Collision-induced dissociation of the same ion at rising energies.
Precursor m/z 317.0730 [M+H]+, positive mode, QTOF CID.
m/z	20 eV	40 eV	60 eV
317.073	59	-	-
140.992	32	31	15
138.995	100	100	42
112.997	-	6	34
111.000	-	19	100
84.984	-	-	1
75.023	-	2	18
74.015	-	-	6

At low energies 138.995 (C7H4ClO+) dominates the spectrum; 111.000 (C6H4Cl+) does so at high energies.
Fragments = 138.995 C7H4ClO+; 111.000 C6H4Cl+; 75.023 C6H3+
Formula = C13H17ClN2O3S
Smiles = CS(=O)(=O)N1CCCN(C(=O)c2ccccc2Cl)CC1
